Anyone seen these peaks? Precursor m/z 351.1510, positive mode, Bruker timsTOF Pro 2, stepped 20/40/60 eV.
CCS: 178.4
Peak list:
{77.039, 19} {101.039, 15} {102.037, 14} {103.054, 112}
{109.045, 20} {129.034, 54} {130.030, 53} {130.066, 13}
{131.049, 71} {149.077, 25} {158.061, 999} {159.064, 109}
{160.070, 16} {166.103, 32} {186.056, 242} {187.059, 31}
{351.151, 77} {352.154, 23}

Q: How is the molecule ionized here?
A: [M+H]+
Q: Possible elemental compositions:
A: C23H23ClO (-0.1 ppm), C21H19FN2O2 (+1.9 ppm), C13H20F6N2O2 (+2.4 ppm); 73 CHNOPSFCl formulas within 10 ppm
Q: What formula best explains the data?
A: C21H19FN2O2
Q: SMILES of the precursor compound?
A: O=C(CN1C(=C)c2ccccc2C1=O)N1CCCC1c1cccc(F)c1
